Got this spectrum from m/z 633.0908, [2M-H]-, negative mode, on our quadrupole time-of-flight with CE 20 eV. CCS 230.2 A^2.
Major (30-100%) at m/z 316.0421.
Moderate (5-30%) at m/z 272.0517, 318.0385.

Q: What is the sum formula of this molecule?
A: C13H16ClNO4S
Q: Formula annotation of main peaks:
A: 316.0421 C13H15ClNO4S-; 272.0517 C12H15ClNO2S-
Q: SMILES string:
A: c1ccc(Cl)cc1S(=O)(=O)N1CCC(C(=O)O)C1CC
